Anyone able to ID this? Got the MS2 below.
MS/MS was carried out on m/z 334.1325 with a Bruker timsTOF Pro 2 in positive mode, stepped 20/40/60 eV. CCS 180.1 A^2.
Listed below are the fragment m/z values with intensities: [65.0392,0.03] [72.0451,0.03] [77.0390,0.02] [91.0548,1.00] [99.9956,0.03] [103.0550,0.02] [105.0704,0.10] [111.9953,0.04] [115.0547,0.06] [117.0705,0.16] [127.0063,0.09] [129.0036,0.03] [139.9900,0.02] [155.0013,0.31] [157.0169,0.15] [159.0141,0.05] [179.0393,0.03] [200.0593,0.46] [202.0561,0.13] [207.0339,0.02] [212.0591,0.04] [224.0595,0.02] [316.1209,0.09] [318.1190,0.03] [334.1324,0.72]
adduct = [M+H]+
formula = C17H20ClN3O2
groups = amide, alcohol, aniline nitrogen, benzene ring, pyridine, aryl chloride
smiles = CN(C)C(=O)c1cnc(NC(CO)Cc2ccccc2)c(Cl)c1
name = 5-chloro-6-[(1-hydroxy-3-phenylpropan-2-yl)amino]-N,N-dimethylpyridine-3-carboxamide
